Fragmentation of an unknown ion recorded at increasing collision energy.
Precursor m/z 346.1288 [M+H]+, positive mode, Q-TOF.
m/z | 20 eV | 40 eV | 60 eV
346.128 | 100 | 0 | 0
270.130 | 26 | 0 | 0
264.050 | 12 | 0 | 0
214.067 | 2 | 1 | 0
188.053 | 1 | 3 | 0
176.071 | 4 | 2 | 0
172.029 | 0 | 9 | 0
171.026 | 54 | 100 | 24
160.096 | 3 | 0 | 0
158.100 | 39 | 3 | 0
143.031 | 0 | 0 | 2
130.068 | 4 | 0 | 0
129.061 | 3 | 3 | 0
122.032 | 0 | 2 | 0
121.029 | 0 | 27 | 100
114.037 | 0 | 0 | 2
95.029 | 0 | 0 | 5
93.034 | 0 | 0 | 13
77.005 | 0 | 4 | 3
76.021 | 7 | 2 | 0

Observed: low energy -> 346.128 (C16H22F2NO3S+) base peak; high energy -> 121.029 (C7H5O2+) base peak.
Deduce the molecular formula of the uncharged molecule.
C16H21F2NO3S
Any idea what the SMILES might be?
CCC1(CC)CN(C(=O)c2ccc(OC(F)F)cc2)CCS1=O
Library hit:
4-[4-(difluoromethoxy)benzoyl]-2,2-diethyl-1lambda4-thiomorpholin-1-one
